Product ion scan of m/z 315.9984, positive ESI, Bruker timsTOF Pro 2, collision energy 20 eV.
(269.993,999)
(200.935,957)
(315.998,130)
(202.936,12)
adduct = [M+H]+
neutral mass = 314.9906
formula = C12H11BrFNO3
fragments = 269.993 C11H10BrFNO+, 200.935 C7H3BrFO+
rdbe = 7
smiles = O=C(O)C1CCCN1C(=O)c1cc(F)cc(Br)c1
name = (2R)-1-(3-bromo-5-fluorobenzoyl)pyrrolidine-2-carboxylic acid
